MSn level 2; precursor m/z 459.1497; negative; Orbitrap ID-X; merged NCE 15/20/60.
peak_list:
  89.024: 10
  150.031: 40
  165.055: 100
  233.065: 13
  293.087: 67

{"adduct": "[M-H]-", "candidate_formulas": "C20H28O12 (-2.4 ppm), C18H21FN10O2S (+3.5 ppm), C14H26F2N6O7S (+3.9 ppm); 143 CHNOPSFCl formulas within 5 ppm", "formula": "C20H28O12", "fragments": "293.087 C11H17O9-, 233.065 C9H13O7-, 165.055 C9H9O3-, 150.031 C8H6O3-, 89.024 C3H5O3-", "class": "Organic oxygen compounds / Organooxygen compounds", "np_class": "Polyketides / Phloroglucinols", "name": "Apiopaeonoside", "smiles": "c1(C(C)=O)ccc(OC)cc1OC1OC(COC2OCC(O)(CO)C2O)C(O)C(O)C1O", "reported_from": "Paeonia suffruticosa"}
